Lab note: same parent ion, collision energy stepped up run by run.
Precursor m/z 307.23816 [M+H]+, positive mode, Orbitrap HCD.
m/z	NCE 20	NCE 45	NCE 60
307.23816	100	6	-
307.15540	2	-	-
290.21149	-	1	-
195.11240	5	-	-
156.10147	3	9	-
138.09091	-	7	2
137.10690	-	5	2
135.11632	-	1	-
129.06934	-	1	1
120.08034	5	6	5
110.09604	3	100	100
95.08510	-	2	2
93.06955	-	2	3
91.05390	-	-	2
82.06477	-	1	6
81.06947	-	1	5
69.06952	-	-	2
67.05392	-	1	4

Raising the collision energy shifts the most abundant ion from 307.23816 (C18H31N2O2+) to 110.09604 (C7H12N+).
Fragmentation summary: 110.09604 C7H12N+
Predicted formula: C18H30N2O2
Report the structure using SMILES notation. O=C(NC1CCC2(CCOCC2)CC1)C12CCCC1NCC2
